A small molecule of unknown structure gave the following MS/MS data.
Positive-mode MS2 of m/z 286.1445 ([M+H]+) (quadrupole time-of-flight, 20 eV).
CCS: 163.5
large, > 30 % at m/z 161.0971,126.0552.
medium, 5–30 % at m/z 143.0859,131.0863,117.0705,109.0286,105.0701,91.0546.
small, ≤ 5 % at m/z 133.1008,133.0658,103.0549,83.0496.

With [M+H]+ as the ion type, we get M = 286.1445 - 1.0073 = 285.1372.
Candidate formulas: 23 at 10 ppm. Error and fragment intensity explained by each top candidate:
C10H19N7OS +0.2 ppm, 92%
C17H19NO3 +2.6 ppm, 100%
C11H20N5O2P +6.2 ppm, 100%
C10H16FN7O2 +8.0 ppm, 100%
Coverage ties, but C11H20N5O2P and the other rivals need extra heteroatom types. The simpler C17H19NO3 is right (+2.6 ppm; RDBE 9).
Assigned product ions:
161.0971 C11H13O+, loss of C6H7NO2
143.0859 C11H11+, loss of C6H9NO3
131.0863 C10H11+, loss of C7H9NO3
126.0552 C6H8NO2+, loss of C11H12O
117.0705 C9H9+, loss of C8H11NO3
109.0286 C6H5O2+, loss of C11H15NO
91.0546 C7H7+, loss of C10H13NO3
We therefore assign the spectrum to Cc1occc1C(=O)NC1(c2ccccc2)CCOCC1, a compound of formula C17H19NO3.
